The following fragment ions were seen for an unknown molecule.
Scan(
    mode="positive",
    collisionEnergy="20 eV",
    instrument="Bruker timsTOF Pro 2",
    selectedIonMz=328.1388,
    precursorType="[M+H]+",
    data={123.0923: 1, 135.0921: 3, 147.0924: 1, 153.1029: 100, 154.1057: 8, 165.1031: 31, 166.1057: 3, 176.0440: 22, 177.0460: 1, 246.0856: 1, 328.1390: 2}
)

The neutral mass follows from [M+H]+ as 328.1388 - 1.0073 = 327.1315 Da.
Of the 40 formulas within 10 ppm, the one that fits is C14H16F3N5O (+2.5 ppm, RDBE 8).
Peak-by-peak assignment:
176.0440 C6H5F3N3+, loss of C8H12N2O
165.1031 C9H13N2O+, loss of C5H4F3N3
153.1029 C8H13N2O+, loss of C6H4F3N3
Give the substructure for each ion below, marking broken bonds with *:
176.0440 *CNc1nccc(C(F)(F)F)n1
165.1031 *CC1CCOC1c1cnn(C)c1
153.1029 *C1CCOC1c1cnn(C)c1
Identification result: rac-N-{[(2R,3S)-2-(1-methyl-1H-pyrazol-4-yl)oxolan-3-yl]methyl}-4-(trifluoromethyl)pyrimidin-2-amine (C14H16F3N5O) with SMILES Cn1cc(C2OCCC2CNc2nccc(C(F)(F)F)n2)cn1.
